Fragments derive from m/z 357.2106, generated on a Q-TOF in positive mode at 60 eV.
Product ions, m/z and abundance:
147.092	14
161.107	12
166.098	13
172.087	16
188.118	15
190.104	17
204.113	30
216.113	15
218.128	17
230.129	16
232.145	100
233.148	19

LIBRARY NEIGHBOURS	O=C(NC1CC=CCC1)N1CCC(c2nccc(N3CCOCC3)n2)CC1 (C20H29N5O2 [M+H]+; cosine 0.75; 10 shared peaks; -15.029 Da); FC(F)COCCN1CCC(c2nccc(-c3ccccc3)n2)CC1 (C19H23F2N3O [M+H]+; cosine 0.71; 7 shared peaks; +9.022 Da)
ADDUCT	[M+H]+
FORMULA	C17H26F2N4O2
PRECURSOR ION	C17H27F2N4O2+
FRAGMENTS	232.145 C13H18N3O+; 218.128 C12H16N3O+; 204.113 C11H14N3O+
RDBE	6
NAME	4-(2-{1-[2-(2,2-difluoroethoxy)ethyl]piperidin-4-yl}pyrimidin-4-yl)morpholine
SMILES	FC(F)COCCN1CCC(c2nccc(N3CCOCC3)n2)CC1
